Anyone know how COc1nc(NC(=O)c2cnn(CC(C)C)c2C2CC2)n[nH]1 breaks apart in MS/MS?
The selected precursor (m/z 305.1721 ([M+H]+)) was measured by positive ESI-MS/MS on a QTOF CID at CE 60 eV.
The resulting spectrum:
67.0422 = 3.4
80.0503 = 100.0
81.0459 = 2.7
90.0345 = 3.8
92.0372 = 4.0
107.0610 = 61.9
108.0450 = 2.9
135.0565 = 6.2
Ion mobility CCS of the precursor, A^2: 175.7
